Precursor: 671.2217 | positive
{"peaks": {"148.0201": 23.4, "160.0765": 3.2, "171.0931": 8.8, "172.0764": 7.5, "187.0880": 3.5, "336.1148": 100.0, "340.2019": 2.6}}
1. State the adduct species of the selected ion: [2M+H]+
2. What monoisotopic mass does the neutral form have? 335.1070
3. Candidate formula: C19H14FN3O2
4. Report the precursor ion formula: C38H29F2N6O4+
5. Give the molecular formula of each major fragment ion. 336.1148 C19H15FN3O2+
6. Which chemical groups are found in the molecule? amide, lactam, nitrile, benzene ring, pyrrolidine, aryl fluoride
7. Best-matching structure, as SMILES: N#Cc1cc(C(=O)N2CCC3(C2)C(=O)Nc2ccccc23)ccc1F
8. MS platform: Bruker timsTOF Pro 2
9. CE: stepped 20/40/60 eV
10. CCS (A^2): 256.7
